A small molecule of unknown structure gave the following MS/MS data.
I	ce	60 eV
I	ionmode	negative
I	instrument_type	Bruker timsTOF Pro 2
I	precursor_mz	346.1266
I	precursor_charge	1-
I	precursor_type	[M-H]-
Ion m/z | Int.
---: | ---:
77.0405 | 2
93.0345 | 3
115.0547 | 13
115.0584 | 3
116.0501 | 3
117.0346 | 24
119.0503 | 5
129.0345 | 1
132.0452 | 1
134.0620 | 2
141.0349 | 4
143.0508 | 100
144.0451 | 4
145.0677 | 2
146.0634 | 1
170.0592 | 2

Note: [M-H]- assumed; M = 346.1266 + 1.0073 = 347.1339 Da.
Taking C19H19F2NO3 from the 65 candidates at 10 ppm (+1.7 ppm error, RDBE 10).
Going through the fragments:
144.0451 C9H6NO-, loss of C10H12F2O2
143.0508 C10H7O-, loss of C9H11F2NO2
141.0349 C10H5O-, loss of C9H13F2NO2
119.0503 C8H7O-, loss of C11H11F2NO2
117.0346 C8H5O-, loss of C11H13F2NO2
116.0501 C8H6N-, loss of C11H12F2O3
115.0547 C9H7-, loss of C10H11F2NO3
Substructure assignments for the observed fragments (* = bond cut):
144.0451 *Cc1ccccc1CNC(*)=O
119.0503 *Cc1ccccc1CO
116.0501 *Cc1ccccc1CN*
Structure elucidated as O=C(NCc1ccccc1CO)C1Cc2ccccc2OC1C(F)F; its formula is C19H19F2NO3.
